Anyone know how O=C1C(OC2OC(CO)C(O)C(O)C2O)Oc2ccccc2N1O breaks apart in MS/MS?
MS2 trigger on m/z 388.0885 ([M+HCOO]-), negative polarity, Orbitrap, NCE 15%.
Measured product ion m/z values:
(134.0244;100.0) <C7H4NO2->
(342.0807;82.0) <C14H16NO9->
(162.0192;35.5) <C8H4NO3->
(180.0296;13.6) <C8H6NO4->
